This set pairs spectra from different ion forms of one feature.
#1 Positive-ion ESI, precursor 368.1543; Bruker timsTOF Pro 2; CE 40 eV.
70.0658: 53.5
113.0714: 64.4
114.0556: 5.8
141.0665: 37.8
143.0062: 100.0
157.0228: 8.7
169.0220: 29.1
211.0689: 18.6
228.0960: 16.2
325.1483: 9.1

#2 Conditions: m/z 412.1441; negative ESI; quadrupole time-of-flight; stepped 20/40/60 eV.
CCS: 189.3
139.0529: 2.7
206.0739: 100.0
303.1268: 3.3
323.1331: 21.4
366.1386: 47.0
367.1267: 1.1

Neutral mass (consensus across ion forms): 367.1470 from 368.1543 as [M+H]+, 367.1459 from 412.1441 as [M+HCOO]-
Formula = C18H23ClFN3O2
Fragments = from the [M+H]+ precursor, 169.0220 C9H7ClF+, 143.0062 C7H5ClF+, 141.0665 C6H9N2O2+, 113.0714 C5H9N2O+, 70.0658 C4H8N+
Smiles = c1(F)c(Cl)cccc1C1(CNC(=O)C2CCCN2C(N)=O)CCCC1
